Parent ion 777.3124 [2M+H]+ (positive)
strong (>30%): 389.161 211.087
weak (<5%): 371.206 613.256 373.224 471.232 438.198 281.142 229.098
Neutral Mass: 388.1535
Formula: C22H20N4O3
Precursor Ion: C44H41N8O6+
Smiles: CC1Oc2ccc(NC(=O)c3cc(C4CC4)nn3-c3ccccc3)cc2NC1=O
Instrument: Bruker timsTOF Pro 2
Collision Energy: 40 eV
Ccs: 275.9
